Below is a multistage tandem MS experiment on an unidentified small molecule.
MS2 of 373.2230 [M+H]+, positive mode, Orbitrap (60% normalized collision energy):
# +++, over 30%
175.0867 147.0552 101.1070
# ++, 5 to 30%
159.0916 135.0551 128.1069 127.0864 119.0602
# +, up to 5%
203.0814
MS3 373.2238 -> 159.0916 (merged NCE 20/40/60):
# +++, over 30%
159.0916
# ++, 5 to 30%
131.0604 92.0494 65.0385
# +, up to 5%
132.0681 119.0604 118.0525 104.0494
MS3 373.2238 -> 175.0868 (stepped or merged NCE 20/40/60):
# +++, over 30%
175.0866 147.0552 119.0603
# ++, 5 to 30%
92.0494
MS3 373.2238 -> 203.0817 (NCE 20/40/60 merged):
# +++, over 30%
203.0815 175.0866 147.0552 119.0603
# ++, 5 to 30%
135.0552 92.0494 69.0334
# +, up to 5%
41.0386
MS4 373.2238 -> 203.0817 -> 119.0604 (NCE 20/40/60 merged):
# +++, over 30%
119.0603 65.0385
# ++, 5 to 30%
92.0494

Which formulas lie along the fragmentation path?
C20H29N4O3+ -(C10H18N2O3)-> C10H11N2+
C20H29N4O3+ -(C10H18N2O2)-> C10H11N2O+
C20H29N4O3+ -(C9H18N2O)-> C11H11N2O2+ -(C4H4O2)-> C7H7N2+
Neutral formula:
C20H28N4O3
SMILES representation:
C(C)(C)C(=O)N1CCCN(C(=O)Nc2ccccc2N2CCCC2=O)CC1
